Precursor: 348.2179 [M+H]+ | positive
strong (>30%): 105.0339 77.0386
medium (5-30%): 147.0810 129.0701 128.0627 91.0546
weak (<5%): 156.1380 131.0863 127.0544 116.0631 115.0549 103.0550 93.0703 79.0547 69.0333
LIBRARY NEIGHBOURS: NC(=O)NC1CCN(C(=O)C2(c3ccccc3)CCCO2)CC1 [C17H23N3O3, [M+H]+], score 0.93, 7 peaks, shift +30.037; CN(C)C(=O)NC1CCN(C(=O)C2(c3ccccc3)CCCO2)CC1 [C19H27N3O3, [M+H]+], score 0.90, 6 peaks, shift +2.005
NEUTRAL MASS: 347.2097
CANDIDATE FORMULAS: C13H29N7O2S (+0.8 ppm), C21H25N5 (-1.1 ppm), C20H29NO4 (+2.8 ppm), C21H30FNS (+6.7 ppm); 22 CHNOPSFCl formulas within 10 ppm
FORMULA: C20H29NO4
FRAGMENTS: 147.0810 C10H11O+; 129.0701 C10H9+; 128.0627 C10H8+; 127.0544 C10H7+; 105.0339 C7H5O+; 91.0546 C7H7+; 77.0386 C6H5+
DIAGNOSTIC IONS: 77.0386 = phenyl
SMILES: O=C(N1CCC(CCO)(CCO)CC1)C1(c2ccccc2)CCCO1
INSTRUMENT: Bruker timsTOF Pro 2
COLLISION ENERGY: 60 eV
CCS: 180.1
